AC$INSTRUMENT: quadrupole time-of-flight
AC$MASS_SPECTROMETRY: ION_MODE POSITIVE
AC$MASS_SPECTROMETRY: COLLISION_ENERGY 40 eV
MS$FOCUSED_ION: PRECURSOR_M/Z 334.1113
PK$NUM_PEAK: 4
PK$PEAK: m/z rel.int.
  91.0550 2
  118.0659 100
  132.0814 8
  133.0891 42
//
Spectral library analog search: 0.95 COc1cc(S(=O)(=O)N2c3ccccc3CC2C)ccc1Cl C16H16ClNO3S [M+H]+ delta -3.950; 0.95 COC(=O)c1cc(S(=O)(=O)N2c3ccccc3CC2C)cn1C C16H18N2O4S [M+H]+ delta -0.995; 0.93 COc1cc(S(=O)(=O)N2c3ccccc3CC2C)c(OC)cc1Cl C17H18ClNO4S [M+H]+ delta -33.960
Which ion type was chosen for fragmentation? [M+H]+
Neutral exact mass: 333.1035
Candidate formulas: C17H19NO4S (+1.6 ppm), C10H16FN7O3S (+6.3 ppm), C9H18ClF2N5O4 (+7.5 ppm); 68 CHNOPSFCl formulas within 10 ppm
Suggest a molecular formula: C17H19NO4S
Give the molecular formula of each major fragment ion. 133.0891 C9H11N+; 132.0814 C9H10N+; 118.0659 C8H8N+
Substructure-indicative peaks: 91.0550 = benzyl/tropylium
What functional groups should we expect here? methoxy; aniline nitrogen; sulfonamide; benzene ring
Candidate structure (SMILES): COc1ccc(S(=O)(=O)N2c3ccccc3CC2C)c(OC)c1
